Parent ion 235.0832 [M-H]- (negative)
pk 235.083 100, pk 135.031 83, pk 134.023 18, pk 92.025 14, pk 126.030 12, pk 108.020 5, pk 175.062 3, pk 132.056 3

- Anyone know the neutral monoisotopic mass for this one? 236.0909
- Which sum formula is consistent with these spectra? C10H12N4O3
- Determine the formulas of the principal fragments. 135.031 C5H3N4O-, 134.023 C5H2N4O-
- What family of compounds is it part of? Nucleosides, nucleotides, and analogues > Purine nucleosides > Purine 2,3-dideoxyribonucleosides
- What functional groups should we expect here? alcohol; imidazole; pyrimidine
- Proposed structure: O=c1nc[nH]c2c1ncn2C1CCC(CO)O1
- Name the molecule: didanosine
- Instrument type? Orbitrap ID-X
- Energy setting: stepped or merged NCE 20/45/60
